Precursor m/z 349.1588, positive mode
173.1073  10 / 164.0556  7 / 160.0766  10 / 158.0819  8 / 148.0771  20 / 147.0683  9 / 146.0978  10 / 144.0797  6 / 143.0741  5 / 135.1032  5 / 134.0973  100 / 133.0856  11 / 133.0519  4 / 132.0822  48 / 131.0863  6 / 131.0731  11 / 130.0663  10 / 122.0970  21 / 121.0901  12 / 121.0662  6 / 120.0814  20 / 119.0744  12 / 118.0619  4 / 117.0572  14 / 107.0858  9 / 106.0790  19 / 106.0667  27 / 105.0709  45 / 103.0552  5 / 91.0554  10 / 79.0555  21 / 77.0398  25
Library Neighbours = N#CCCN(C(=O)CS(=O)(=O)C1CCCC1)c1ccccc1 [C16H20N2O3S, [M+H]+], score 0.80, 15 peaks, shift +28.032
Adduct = [M+H]+
Formula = C18H24N2O3S
Diagnostic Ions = 77.0398 = phenyl
Smiles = Cc1cccc(N(CCC#N)C(=O)CS(=O)(=O)C2CCCC2)c1C
Instrument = Bruker timsTOF Pro 2
Collision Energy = 60 eV
Ccs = 184.8
